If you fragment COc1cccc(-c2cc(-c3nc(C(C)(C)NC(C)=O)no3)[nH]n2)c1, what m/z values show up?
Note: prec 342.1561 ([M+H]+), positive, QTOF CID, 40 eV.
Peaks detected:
big peaks: m/z 201.0663
mid-size peaks: m/z 145.0650	146.0605	282.1355	283.1193
small peaks: m/z 115.0551	130.0423	173.0717	200.0828	219.0763
CCS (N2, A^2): 188.6
